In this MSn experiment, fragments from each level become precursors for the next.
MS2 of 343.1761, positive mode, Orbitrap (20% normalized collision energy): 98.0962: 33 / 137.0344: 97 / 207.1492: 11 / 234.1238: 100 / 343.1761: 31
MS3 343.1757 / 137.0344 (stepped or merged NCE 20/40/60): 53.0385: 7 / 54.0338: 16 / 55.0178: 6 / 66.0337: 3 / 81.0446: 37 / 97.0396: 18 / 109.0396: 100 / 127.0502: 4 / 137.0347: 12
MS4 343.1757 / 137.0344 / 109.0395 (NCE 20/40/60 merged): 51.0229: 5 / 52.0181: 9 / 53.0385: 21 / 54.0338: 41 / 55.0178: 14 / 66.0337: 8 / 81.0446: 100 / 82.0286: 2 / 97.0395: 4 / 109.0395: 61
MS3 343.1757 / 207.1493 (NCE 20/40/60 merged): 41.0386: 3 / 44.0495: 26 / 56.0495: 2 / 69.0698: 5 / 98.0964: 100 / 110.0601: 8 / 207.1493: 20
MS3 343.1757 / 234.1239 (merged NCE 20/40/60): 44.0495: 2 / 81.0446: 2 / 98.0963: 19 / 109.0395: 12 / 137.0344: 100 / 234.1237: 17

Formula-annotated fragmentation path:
C18H23N4O3+, minus C12H18N2O gives C6H5N2O2+, minus CO gives C5H5N2O+
C18H23N4O3+, minus C6H4N2O2 gives C12H19N2O+
C18H23N4O3+, minus C6H7NO gives C12H16N3O2+
1. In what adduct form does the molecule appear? [M+H]+
2. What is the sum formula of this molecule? C18H22N4O3
3. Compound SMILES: c1ccc(C)nc1OCC1CCCN(C(=O)Cn2ncccc2=O)C1
